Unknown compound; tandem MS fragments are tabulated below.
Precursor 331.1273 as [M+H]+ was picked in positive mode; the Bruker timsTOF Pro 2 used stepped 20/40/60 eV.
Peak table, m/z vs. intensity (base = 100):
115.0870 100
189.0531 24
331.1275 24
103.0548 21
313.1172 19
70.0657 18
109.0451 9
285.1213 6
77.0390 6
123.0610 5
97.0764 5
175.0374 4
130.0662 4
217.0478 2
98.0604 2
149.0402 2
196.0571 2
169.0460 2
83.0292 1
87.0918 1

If [M+H]+ is correct, the neutral compound is 331.1273 - 1.0073 = 330.1200 Da.
Formula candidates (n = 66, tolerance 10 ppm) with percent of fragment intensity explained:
C15H17F3N2O3 +2.7 ppm, 100%
C13H14N8O3 +3.4 ppm, 95%
C13H22N4O2S2 +4.9 ppm, 99%
Consensus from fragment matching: C15H17F3N2O3 (+2.7 ppm error, RDBE 7).
How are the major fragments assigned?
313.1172 C15H16F3N2O2+, loss of water (H2O)
285.1213 C14H16F3N2O+, loss of CH2O2
189.0531 C9H8F3O+, loss of C6H10N2O2
115.0870 C5H11N2O+, loss of C10H7F3O2
103.0548 C8H7+, loss of C7H11F3N2O3
77.0390 C6H5+, loss of C9H13F3N2O3; phenyl
70.0657 C4H8N+, loss of C11H10F3NO3
Substructure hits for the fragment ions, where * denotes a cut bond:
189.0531 *CCc1ccccc1OC(F)(F)F
115.0870 *NC1CCCNC1=O
103.0548 *CCc1ccccc1*
77.0390 *c1ccccc1*
Identified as N-[(3S)-2-oxopiperidin-3-yl]-3-[2-(trifluoromethoxy)phenyl]propanamide (C15H17F3N2O3); SMILES: O=C(CCc1ccccc1OC(F)(F)F)NC1CCCNC1=O
